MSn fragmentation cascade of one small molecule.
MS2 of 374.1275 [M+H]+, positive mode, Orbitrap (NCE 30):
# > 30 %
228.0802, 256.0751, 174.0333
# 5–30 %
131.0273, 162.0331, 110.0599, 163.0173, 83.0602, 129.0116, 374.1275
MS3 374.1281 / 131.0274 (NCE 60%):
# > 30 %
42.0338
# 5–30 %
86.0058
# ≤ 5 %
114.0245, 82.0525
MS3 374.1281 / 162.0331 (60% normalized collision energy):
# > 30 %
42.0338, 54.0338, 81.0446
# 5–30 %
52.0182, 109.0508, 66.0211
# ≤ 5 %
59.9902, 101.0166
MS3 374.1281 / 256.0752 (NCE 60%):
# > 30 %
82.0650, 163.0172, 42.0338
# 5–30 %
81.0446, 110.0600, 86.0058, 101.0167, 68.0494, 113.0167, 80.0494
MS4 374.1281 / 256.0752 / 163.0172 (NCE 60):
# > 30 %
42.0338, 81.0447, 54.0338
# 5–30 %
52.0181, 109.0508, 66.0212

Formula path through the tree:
C17H20N5O3S+, minus C13H12N2O gives C4H8N3O2S+
C17H20N5O3S+, minus C7H6N2 gives C10H14N3O3S+
Q: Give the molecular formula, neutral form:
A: C17H19N5O3S
Q: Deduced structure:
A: Cn1cnc(S(=O)(=O)N2CCC(C(=O)Nc3cccc(C#N)c3)CC2)c1
